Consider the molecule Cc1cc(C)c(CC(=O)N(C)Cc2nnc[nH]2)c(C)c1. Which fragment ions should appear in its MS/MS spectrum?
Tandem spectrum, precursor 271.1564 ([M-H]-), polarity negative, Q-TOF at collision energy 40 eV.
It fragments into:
strong (>30%): 111.0675 [C4H7N4-]
medium (5-30%): 68.0257 [C2H2N3-] 81.0336 133.1018 [C10H13-]
weak (<5%): 109.0529 [C4H5N4-]
Ion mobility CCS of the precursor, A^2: 170.4
